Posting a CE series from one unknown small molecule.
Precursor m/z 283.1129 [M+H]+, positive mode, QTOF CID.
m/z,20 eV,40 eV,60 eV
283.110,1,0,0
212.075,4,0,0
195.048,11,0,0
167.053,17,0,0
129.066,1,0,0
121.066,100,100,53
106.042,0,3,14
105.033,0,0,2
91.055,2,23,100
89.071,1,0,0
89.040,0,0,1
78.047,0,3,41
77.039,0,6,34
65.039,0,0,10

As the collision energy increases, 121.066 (C8H9O+) gives way to 91.055 (C7H7+) as the dominant ion.
Annotated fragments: 195.048 C10H11O2S+; 167.053 C9H11OS+; 121.066 C8H9O+; 106.042 C7H6O+; 91.055 C7H7+; 78.047 C6H6+; 77.039 C6H5+; 65.039 C5H5+
Which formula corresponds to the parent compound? C13H18N2O3S
Structure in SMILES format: C(SCC(=O)NC(=O)NCC)c1cccc(OC)c1
